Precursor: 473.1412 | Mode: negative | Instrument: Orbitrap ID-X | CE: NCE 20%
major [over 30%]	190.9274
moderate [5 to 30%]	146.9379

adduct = [M+Cl]-
neutral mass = 438.1726
formula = C23H26N4O3S
precursor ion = C23H26ClN4O3S-
rdbe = 13
